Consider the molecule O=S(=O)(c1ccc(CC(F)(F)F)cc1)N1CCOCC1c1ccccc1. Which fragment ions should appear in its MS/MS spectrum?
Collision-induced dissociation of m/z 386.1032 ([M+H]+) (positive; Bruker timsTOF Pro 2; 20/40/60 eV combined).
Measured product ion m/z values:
109.0456 47
119.0298 4
132.0813 3
139.0360 16
159.0424 39
163.0997 8
177.0528 5
187.0486 33
223.0040 22
266.0465 100
386.1035 4
CCS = 174.7
